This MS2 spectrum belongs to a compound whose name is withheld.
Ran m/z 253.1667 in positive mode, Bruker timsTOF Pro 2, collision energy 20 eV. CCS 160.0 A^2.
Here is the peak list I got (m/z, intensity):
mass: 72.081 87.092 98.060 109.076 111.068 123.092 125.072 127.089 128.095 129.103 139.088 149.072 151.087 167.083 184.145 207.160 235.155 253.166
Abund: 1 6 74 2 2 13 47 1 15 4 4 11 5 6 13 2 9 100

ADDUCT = [M+H]+
FORMULA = C12H20N4O2
SMILES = Cc1nn(C)c(C)c1OCC(=O)N1CCC(N)C1
NAME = 1-(3-aminopyrrolidin-1-yl)-2-[(1,3,5-trimethyl-1H-pyrazol-4-yl)oxy]ethan-1-one
